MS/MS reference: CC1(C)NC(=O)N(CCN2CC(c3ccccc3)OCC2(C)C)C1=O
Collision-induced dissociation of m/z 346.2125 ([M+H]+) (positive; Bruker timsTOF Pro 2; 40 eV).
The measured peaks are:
MZ,Relative
104.0623,119
112.0763,213
119.0726,37
120.0805,40
127.0871,1000
146.0959,25
155.0820,944
274.1554,404
CCS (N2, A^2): 184.7
